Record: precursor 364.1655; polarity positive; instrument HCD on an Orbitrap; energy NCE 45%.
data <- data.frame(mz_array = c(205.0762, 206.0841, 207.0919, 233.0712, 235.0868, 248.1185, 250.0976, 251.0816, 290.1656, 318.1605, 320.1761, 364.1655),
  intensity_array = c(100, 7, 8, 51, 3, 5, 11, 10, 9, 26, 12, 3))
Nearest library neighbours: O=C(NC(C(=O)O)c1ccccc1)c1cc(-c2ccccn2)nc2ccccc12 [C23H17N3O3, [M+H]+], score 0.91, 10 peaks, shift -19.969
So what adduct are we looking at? [M+H]+
Formulas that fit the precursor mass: C21H21N3O3 (-0.2 ppm), C14H26F4NO3P (-1.2 ppm), C13H25N5O5S (+1.6 ppm); 32 CHNOPSFCl formulas within 5 ppm
What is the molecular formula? C21H21N3O3
Looking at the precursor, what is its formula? C21H22N3O3+
What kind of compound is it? Organic acids and derivatives > Carboxylic acids and derivatives > Amino acids, peptides, and analogues
Candidate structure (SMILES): CC(C)CC(NC(=O)c1cc(-c2ccccn2)nc2ccccc12)C(=O)O
